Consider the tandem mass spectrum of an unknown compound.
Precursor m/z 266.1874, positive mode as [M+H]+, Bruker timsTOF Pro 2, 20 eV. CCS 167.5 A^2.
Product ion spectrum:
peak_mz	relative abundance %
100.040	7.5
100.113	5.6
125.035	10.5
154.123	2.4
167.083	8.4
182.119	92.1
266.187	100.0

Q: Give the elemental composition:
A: C14H23N3O2
Q: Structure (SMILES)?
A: CC(C)c1noc(CCC(=O)N2CCC(C)(C)C2)n1
